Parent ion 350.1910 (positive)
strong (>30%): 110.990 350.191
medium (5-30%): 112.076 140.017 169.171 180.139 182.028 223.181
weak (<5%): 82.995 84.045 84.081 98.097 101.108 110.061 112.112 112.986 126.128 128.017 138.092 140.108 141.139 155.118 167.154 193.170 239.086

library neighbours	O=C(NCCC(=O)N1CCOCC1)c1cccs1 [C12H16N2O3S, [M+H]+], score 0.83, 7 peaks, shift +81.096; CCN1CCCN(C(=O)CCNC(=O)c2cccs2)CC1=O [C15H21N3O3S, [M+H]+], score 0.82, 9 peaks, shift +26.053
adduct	[M+H]+
candidate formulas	C23H24FNO (-1.3 ppm), C14H27N3O7 (-3.4 ppm), C18H27N3O2S (+3.8 ppm), C10H26F3N7OS (-9.9 ppm); 36 CHNOPSFCl formulas within 10 ppm
formula	C18H27N3O2S
precursor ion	C18H28N3O2S+
fragments	169.171 C10H21N2+; 140.017 C6H6NOS+; 110.990 C5H3OS+
smiles	O=C(NCCC(=O)N1CCCN(CC2CCC2)CC1)c1cccs1
instrument	Bruker timsTOF Pro 2
collision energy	20/40/60 eV combined
ccs	177.6
